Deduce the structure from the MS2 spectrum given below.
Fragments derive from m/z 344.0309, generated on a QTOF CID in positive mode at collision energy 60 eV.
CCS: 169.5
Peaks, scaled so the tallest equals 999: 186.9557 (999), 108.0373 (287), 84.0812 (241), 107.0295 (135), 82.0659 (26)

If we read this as [M+H]+, the neutral should be 344.0309 - 1.0073 = 343.0236 Da.
Elemental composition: C14H15BrFNO3, +4.9 ppm, RDBE 7.
Subformula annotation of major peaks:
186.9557 C7H5BrF+, loss of C7H11NO3
108.0373 C7H5F+, loss of C7H11BrNO3
107.0295 C7H4F+, loss of C7H12BrNO3
84.0812 C5H10N+, loss of C9H6BrFO3
Parts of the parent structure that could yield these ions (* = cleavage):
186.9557 *Cc1ccc(F)c(Br)c1
108.0373 *Cc1ccc(F)c(*)c1
107.0295 *Cc1ccc(F)c(*)c1
84.0812 *N1CCC(*)(C)C1
Matched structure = 1-[2-(3-bromo-4-fluorophenyl)acetyl]-3-methylpyrrolidine-3-carboxylic acid, C14H15BrFNO3, CC1(C(=O)O)CCN(C(=O)Cc2ccc(F)c(Br)c2)C1
